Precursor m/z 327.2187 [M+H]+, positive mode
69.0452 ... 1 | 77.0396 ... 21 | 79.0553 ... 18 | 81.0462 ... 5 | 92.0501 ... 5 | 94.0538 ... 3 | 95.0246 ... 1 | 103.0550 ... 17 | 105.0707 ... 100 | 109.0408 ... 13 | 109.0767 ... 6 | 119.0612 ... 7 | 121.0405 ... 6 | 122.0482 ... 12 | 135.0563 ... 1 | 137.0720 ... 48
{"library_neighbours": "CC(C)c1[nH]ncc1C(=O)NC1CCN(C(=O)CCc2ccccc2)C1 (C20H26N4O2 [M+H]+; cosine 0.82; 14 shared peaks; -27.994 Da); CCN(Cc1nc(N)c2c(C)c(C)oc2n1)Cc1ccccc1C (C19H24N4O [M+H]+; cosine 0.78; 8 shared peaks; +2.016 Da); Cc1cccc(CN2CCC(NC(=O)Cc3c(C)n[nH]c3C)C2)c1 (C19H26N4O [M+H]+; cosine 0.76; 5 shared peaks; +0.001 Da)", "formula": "C19H26N4O", "diagnostic_ions": "77.0396 = phenyl", "smiles": "Cc1cccc(CN2CCC(NC(=O)c3cn[nH]c3C(C)C)C2)c1", "instrument": "Bruker timsTOF Pro 2", "collision_energy": "60 eV", "ccs": "183.6"}
